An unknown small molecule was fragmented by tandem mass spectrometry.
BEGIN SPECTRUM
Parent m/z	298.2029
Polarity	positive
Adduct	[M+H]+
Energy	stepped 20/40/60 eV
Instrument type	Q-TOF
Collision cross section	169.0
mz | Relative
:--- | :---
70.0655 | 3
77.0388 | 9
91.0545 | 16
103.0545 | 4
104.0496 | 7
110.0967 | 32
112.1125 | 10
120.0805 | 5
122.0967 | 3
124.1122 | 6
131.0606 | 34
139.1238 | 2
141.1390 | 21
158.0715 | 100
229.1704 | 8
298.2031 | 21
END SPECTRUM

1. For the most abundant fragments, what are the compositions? 229.1704 C15H21N2+; 158.0715 C9H8N3+; 141.1390 C8H17N2+; 112.1125 C7H14N+; 110.0967 C7H12N+; 104.0496 C7H6N+; 91.0545 C7H7+; 77.0388 C6H5+
2. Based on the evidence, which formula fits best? C17H23N5
3. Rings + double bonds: 9
4. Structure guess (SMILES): c1ccc(C(NCC2CCN(C3CC3)C2)c2nnc[nH]2)cc1
